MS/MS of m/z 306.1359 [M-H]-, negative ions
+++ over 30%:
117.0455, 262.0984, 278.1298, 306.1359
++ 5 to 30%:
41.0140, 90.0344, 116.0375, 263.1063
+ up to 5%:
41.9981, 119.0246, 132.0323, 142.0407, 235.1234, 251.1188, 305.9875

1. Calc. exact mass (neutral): 307.1433
2. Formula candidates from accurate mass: C17H17N5O (-0.4 ppm), C12H17F4N5 (+3.8 ppm), C16H21NO5 (+3.9 ppm); 12 CHNOPSFCl formulas within 5 ppm
3. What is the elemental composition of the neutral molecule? C17H17N5O
4. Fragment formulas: 90.0344 C6H4N-, 41.9981 CNO-
5. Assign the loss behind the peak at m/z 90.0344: C11H12N4O
6. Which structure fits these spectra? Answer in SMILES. CC(C)c1ccc(NC(=O)c2cccc(-n3cnnn3)c2)cc1
7. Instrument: Orbitrap ID-X
8. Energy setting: NCE 20/30/60 merged
